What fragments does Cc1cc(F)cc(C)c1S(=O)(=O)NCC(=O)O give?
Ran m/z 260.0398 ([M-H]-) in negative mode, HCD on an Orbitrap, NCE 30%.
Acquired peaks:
strong (>30%): 187.024 123.062
medium (5-30%): 202.035 63.963 260.040
